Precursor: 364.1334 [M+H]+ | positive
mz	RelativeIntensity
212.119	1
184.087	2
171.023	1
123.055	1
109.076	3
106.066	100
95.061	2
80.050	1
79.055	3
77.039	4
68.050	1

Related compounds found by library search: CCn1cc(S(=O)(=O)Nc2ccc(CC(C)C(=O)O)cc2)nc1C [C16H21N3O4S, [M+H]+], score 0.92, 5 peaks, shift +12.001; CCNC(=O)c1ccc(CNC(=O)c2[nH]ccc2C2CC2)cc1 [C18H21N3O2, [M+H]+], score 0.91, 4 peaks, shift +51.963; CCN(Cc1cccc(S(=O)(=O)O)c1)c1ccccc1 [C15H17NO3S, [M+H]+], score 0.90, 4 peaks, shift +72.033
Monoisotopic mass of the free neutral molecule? 363.1253
Deduce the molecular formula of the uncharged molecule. C17H21N3O4S
In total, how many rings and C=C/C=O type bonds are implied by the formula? 9
Top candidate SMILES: CCC(Cc1ccc(NS(=O)(=O)c2cnc3n2CCC3)cc1)C(=O)O
Identity: 2-[(4-{5H,6H,7H-pyrrolo[1,2-a]imidazole-3-sulfonamido}phenyl)methyl]butanoic acid
Which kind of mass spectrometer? Bruker timsTOF Pro 2
Energy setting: 60 eV
Collision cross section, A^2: 179.4
